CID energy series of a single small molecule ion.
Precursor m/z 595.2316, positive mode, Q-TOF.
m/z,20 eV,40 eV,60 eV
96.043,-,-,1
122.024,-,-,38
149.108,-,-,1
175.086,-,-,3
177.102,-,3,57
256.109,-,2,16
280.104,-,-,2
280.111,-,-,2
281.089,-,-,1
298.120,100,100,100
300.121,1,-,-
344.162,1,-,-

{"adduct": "[2M+H]+", "fragments": "298.120 C16H16N3O3+, 256.109 C14H14N3O2+, 177.102 C10H13N2O+, 122.024 C6H4NO2+", "formula": "C16H15N3O3", "smiles": "O=C(Nc1ccc(N2CCCC2=O)cc1)c1ccc(O)nc1"}
